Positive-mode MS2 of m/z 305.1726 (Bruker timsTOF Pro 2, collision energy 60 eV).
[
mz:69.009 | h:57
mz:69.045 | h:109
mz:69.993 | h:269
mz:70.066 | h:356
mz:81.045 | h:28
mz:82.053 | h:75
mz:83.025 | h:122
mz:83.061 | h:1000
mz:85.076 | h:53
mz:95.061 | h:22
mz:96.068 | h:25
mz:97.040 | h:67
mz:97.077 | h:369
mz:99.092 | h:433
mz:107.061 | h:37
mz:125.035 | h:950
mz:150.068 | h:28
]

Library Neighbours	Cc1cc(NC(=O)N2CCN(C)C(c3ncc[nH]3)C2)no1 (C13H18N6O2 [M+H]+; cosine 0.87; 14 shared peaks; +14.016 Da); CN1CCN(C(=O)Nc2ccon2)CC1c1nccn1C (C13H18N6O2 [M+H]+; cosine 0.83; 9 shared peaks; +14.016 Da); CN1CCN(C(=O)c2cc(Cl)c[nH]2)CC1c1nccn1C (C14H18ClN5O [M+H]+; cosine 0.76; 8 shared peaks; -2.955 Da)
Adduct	[M+H]+
Neutral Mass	304.1648
Formula	C14H20N6O2
Fragments	125.035 C5H5N2O2+; 99.092 C5H11N2+; 97.077 C5H9N2+; 83.061 C4H7N2+; 70.066 C4H8N+
Smiles	Cc1cc(NC(=O)N2CCN(C)C(c3nccn3C)C2)no1
